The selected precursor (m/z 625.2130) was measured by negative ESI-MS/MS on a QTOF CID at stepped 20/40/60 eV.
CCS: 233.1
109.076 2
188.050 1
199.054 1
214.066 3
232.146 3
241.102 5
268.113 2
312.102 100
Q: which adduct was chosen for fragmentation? [2M-H]-
Neutral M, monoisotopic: 313.1096
Formula: C13H19N3O4S
Assigned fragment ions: 312.102 C13H18N3O4S-, 241.102 C11H17N2O2S-
Structure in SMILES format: CC(C)n1cc(S(=O)(=O)N2C3CCC2C(C(=O)O)C3)cn1
